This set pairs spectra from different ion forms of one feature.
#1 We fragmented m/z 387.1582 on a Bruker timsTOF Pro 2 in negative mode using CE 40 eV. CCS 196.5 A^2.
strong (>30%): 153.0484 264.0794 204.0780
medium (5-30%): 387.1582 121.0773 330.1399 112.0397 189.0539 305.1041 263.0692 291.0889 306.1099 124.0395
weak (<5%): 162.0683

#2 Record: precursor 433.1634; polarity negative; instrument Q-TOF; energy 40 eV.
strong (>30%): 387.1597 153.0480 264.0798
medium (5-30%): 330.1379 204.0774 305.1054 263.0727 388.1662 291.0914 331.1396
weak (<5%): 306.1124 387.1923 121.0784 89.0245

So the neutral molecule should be 388.1655 from 387.1582 as [M-H]-, 388.1652 from 433.1634 as [M+HCOO]-.
1. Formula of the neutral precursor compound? C20H25ClN4O2
2. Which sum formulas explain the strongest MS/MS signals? from the [M+HCOO]- precursor, 387.1597 C20H24ClN4O2-, 330.1379 C18H21ClN3O-, 264.0798 C14H15ClNO2-, 204.0774 C10H10N3O2-, 153.0480 C9H10Cl-
3. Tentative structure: CN1C(=O)CC(C(=O)NCC(C)(C)c2cccc(Cl)c2)C1c1nccn1C
